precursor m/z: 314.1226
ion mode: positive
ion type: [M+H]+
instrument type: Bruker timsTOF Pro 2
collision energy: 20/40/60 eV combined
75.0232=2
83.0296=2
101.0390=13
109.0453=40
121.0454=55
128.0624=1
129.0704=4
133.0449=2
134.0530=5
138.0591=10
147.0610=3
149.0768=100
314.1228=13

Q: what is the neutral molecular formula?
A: C15H20FNO3S
Q: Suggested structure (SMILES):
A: C1CCC1(C(=O)NCCCS(C)(=O)=O)c1ccc(F)cc1
